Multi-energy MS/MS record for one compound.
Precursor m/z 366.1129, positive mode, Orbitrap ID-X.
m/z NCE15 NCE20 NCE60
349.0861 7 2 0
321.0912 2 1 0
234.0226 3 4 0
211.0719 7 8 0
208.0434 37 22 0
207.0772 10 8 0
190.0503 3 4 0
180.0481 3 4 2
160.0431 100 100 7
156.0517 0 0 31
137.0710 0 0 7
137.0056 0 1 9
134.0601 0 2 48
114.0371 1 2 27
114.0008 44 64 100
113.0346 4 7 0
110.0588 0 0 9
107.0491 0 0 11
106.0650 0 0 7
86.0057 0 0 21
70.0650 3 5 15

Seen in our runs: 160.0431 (C6H10NO2S+) tops the low-energy scan, 114.0008 (C4H4NOS+) tops the high-energy scan.
Adduct	[M+H]+
Fragments	208.0434 C10H10NO2S+, 160.0431 C6H10NO2S+, 134.0601 C8H8NO+, 114.0371 C5H8NS+, 114.0008 C4H4NOS+, 107.0491 C7H7O+, 70.0650 C4H8N+
Formula	C16H19N3O5S
Class	Lactams / Beta lactams
Np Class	Amino acids and Peptides / β-lactams / Penicillins
Smiles	CC1(C)SC2C(NC(=O)C(N)c3ccc(O)cc3)C(=O)N2C1C(=O)O
Name	amoxicillin
